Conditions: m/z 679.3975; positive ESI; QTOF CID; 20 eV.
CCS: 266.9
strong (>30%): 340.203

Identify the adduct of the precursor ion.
[2M+H]+
Assigned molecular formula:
C20H25N3O2
